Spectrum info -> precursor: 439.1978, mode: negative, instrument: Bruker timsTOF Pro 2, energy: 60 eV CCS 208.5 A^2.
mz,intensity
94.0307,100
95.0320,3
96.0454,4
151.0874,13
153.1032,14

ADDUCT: [M+HCOO]-
NEUTRAL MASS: 394.2005
FORMULA: C22H26N4O3
FRAGMENTS: 153.1032 C8H13N2O-; 151.0874 C8H11N2O-; 94.0307 C5H4NO-
SMILES: CN1CC2C(CCCN2C(=O)NCc2ccc(Cn3ccccc3=O)cc2)C1=O
